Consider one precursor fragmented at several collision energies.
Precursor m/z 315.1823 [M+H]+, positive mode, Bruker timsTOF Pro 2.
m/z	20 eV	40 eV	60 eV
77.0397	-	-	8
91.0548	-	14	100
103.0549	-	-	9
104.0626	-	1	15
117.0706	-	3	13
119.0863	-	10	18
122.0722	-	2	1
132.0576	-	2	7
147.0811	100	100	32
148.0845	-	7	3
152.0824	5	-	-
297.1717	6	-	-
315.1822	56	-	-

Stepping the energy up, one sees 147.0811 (C10H11O+) lose its lead to 91.0548 (C7H7+).
{"fragments": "147.0811 C10H11O+; 119.0863 C9H11+; 117.0706 C9H9+; 104.0626 C8H8+; 91.0548 C7H7+", "formula": "C17H22N4O2", "smiles": "CC(C)c1ccc(C(=O)NCc2nnc(C3CCOC3)[nH]2)cc1"}
